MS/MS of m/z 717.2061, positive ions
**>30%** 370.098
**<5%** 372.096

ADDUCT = [2M+Na]+
FORMULA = C17H15F2N3O3
INSTRUMENT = Bruker timsTOF Pro 2
COLLISION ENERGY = stepped 20/40/60 eV
CCS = 243.3
